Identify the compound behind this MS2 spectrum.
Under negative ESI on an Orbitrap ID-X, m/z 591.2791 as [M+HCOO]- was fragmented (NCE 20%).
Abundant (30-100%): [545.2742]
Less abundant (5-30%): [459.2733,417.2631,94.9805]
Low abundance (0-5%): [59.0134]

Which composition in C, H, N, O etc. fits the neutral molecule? C30H42O9
Structure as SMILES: C1(=O)C=C(C2CC3OC34C2(C)CCC2C3(C)C(OC(C)=O)CC(OC(C)=O)C(C)(C)C3CC(O)C24C)C(O)O1
